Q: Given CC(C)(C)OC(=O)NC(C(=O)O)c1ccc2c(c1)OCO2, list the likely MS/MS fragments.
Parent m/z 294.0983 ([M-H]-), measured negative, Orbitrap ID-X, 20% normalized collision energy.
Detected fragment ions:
major (over 30%): 148.041 [C8H6NO2-]; 176.035 [C9H6NO3-]
moderate (5 to 30%): 41.998 [CNO-]; 73.066 [C4H9O-]; 116.014 [C7H2NO-]; 133.017 [C7H3NO2-]; 134.025 [C7H4NO2-]; 146.025 [C8H4NO2-]; 220.026 [C10H6NO5-]; 250.109 [C13H16NO4-]
minor (up to 5%): 57.993 [CNO2-]; 118.030 [C7H4NO-]; 192.031 [C9H6NO4-]; 194.046 [C9H8NO4-]
